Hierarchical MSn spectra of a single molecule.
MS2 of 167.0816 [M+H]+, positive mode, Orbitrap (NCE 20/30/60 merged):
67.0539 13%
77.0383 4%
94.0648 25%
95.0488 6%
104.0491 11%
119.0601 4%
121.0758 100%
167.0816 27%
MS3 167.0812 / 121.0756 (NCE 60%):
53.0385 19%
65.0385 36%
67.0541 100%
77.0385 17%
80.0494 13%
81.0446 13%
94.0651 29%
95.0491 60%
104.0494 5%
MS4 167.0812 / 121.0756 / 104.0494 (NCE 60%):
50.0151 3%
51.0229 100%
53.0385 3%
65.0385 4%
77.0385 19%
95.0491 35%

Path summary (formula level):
C8H11N2O2+, minus CH2O2 gives C7H9N2+, minus H3N gives C7H6N+
Molecular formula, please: C8H10N2O2
What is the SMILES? O=C(O)C1CCCc2[nH]cnc21
